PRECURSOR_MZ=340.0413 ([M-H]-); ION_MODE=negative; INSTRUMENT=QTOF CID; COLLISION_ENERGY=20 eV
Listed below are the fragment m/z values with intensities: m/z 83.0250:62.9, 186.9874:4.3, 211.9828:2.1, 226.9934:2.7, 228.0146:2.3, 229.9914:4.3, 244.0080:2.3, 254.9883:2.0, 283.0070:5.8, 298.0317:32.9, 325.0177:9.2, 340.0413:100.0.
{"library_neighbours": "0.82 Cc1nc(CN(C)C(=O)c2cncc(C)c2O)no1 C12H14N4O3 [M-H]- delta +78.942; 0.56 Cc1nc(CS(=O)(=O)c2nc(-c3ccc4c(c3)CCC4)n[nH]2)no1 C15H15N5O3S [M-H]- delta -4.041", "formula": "C12H16BrN5O2", "fragments": "325.0177 C11H12BrN5O2-, 298.0317 C10H13BrN5O-, 83.0250 C3H3N2O-", "smiles": "Brc1c(C(C)C)n[nH]c1C(=O)N(C)Cc1noc(C)n1"}
